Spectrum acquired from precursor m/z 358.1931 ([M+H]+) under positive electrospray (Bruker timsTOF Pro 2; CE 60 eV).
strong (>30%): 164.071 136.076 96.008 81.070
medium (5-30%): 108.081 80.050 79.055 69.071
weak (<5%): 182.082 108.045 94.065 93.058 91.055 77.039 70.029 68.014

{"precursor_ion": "C20H25FN3O2+", "formula": "C20H24FN3O2", "groups": "amide, aniline nitrogen, benzene ring, piperidine, aryl fluoride", "smiles": "O=C(c1coc(C2CCCC2)n1)N1CCC(Nc2ccc(F)cc2)CC1"}
